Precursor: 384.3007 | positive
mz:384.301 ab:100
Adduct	[M+H]+
Neutral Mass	383.2937
Formula	C24H37N3O
Instrument	Orbitrap ID-X
Collision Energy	NCE 20
